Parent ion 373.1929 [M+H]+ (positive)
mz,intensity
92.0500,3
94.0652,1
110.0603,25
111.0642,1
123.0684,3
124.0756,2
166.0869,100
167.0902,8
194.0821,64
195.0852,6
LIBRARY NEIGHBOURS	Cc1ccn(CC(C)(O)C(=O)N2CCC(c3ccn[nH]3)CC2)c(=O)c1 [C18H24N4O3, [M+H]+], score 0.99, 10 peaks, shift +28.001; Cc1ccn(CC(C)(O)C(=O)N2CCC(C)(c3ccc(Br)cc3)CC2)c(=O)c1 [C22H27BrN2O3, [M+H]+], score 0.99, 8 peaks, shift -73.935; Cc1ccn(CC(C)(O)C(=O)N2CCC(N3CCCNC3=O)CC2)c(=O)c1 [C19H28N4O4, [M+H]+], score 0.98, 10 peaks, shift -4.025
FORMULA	C21H25FN2O3
PRECURSOR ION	C21H26FN2O3+
FRAGMENTS	194.0821 C10H12NO3+; 110.0603 C6H8NO+
GROUPS	amide; alcohol; benzene ring; pyridine; piperidine; aryl fluoride
SMILES	Cc1ccn(CC(C)(O)C(=O)N2CCC(c3ccccc3F)CC2)c(=O)c1
NAME	1-{3-[4-(2-fluorophenyl)piperidin-1-yl]-2-hydroxy-2-methyl-3-oxopropyl}-4-methyl-1,2-dihydropyridin-2-one
INSTRUMENT	Bruker timsTOF Pro 2
COLLISION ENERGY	20/40/60 eV combined
CCS	188.1
